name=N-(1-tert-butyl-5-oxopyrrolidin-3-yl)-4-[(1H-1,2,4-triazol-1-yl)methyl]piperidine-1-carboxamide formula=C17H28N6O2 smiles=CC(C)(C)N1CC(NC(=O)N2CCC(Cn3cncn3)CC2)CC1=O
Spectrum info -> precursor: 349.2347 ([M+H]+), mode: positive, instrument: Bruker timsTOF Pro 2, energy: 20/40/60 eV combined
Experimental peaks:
81.071/0.12
84.045/0.35
98.097/0.19
140.107/0.09
193.109/1.00
210.135/0.15
293.173/0.75
349.235/0.54
